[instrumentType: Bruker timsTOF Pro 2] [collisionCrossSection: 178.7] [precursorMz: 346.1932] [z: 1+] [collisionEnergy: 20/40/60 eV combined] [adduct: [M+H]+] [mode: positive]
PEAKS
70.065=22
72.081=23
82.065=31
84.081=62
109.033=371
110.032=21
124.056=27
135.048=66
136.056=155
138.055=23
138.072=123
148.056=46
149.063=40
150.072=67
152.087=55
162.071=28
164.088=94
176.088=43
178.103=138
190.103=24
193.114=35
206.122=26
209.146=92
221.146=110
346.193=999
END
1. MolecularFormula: C19H24FN3O2
2. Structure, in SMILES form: Cc1ccc(C(=O)NCc2cc(F)ccc2N2CCCN(C)CC2)o1
